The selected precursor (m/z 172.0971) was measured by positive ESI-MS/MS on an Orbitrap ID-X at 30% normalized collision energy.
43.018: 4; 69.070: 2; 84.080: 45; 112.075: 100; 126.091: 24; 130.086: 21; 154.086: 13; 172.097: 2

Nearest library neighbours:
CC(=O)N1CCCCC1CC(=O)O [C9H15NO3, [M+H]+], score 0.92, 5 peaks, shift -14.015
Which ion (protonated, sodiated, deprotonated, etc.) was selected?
[M+H]+
If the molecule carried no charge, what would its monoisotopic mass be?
171.0895
What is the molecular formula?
C8H13NO3
Main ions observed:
154.086 C8H12NO2+, 130.086 C6H12NO2+, 126.091 C7H12NO+, 112.075 C6H10NO+, 84.080 C5H10N+
What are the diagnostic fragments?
84.080 = tetrahydropyridinium (piperidine type)
Resolved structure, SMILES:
CC(=O)N1CCCC(C(=O)O)C1
